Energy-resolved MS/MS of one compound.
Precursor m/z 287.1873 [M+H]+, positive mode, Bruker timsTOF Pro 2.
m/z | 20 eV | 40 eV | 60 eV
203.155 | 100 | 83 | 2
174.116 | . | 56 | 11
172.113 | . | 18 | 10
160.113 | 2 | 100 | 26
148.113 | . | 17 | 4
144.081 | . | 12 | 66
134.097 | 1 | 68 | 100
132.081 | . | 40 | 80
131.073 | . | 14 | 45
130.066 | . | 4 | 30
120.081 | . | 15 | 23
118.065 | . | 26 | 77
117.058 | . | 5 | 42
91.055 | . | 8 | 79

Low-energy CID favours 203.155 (C13H19N2+), whereas high-energy CID favours 134.097 (C9H12N+).
Q: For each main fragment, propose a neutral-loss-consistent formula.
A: 203.155 C13H19N2+; 174.116 C11H14N2+; 172.113 C12H14N+; 160.113 C11H14N+; 148.113 C10H14N+; 144.081 C10H10N+; 134.097 C9H12N+; 132.081 C9H10N+
Q: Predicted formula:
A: C16H22N4O
Q: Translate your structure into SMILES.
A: C(C)C1CN(C)c2ccccc2CN1Cc1nnc(C)o1
